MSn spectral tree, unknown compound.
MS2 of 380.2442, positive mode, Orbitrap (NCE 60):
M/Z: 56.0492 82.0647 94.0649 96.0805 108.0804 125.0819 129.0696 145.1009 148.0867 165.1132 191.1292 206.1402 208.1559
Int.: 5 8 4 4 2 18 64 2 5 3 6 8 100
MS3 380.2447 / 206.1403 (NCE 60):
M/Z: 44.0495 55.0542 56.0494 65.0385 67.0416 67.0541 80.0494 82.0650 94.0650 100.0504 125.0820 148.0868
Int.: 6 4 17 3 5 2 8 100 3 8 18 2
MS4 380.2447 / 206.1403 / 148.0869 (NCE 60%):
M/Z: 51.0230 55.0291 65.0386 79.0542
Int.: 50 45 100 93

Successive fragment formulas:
C22H30N5O+, minus C12H14O gives C10H16N5+, minus C2H6N2 gives C8H10N3+
adduct	[M+H]+
formula	C22H29N5O
smiles	O=C(CC1CCc2ccccc2C1)N1CCC(c2nnc3n2CCNC3)CC1
